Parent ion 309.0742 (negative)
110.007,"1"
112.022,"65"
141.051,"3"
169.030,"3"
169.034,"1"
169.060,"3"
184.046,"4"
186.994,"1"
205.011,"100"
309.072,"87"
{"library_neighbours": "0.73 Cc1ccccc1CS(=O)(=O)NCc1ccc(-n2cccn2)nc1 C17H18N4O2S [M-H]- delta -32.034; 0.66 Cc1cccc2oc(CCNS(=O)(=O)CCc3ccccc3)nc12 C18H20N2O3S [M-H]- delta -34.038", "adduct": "[M-H]-", "candidate_formulas": "C8H15ClF4N4O2 (-1.6 ppm), C14H18N2O2S2 (+1.6 ppm), C13H14N2O7 (+4.4 ppm), C13H15ClN4O3 (-5.8 ppm); 64 CHNOPSFCl formulas within 10 ppm", "formula": "C14H18N2O2S2", "fragments": "205.011 C6H9N2O2S2-; 112.022 C5H6NS-", "smiles": "Cc1cnc(CCNS(=O)(=O)Cc2ccccc2C)s1", "instrument": "Bruker timsTOF Pro 2", "collision_energy": "20 eV", "ccs": "172.1"}
